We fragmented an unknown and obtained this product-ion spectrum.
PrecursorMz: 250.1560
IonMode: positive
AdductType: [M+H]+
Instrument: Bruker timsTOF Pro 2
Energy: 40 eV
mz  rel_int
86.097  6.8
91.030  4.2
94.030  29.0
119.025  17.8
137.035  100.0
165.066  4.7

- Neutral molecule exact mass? 249.1477
- Molecular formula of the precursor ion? C13H20N3O2+
- Major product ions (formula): 165.066 C8H9N2O2+, 137.035 C6H5N2O2+, 119.025 C6H3N2O+, 94.030 C5H4NO+, 91.030 C5H3N2+, 86.097 C5H12N+
- The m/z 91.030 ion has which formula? C5H3N2+
- m/z 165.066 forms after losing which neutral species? C5H11N
- MolecularFormula: C13H19N3O2
- From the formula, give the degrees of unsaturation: 6
- What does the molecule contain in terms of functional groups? urea; pyridine
- What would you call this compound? 3-cyclopropyl-1-(6-ethoxypyridin-2-yl)-3-ethylurea
- Which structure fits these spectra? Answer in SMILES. CCOc1cccc(NC(=O)N(CC)C2CC2)n1
